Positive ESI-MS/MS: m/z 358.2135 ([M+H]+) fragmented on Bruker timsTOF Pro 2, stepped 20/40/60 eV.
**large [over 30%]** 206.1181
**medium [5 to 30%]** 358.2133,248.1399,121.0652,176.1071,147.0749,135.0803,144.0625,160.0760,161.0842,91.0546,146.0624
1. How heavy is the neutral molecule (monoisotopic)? 357.2052
2. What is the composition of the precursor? C20H28N3O3+
3. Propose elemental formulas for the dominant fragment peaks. 248.1399 C13H18N3O2+; 206.1181 C12H16NO2+; 176.1071 C11H14NO+; 161.0842 C10H11NO+; 160.0760 C10H10NO+; 135.0803 C9H11O+; 121.0652 C8H9O+; 91.0546 C7H7+
4. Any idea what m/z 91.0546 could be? C7H7+
5. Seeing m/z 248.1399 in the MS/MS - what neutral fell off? C7H10O
6. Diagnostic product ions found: 91.0546 = benzyl/tropylium
7. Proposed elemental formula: C20H27N3O3
8. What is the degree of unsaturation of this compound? 9
9. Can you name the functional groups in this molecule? methoxy; tertiary amine; benzene ring; morpholine
10. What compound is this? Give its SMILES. COc1cccc(C2CN(Cc3noc(C4CCCCC4)n3)CCO2)c1
